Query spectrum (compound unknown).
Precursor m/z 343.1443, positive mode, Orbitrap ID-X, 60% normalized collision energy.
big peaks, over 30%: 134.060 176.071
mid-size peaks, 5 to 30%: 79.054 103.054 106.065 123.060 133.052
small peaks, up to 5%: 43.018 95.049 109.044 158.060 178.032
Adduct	[M+H]+
Formula	C19H19FN2O3
Smiles	Cc1noc(C)c1-c1ccc(CNC(=O)CCc2ccccc2F)o1
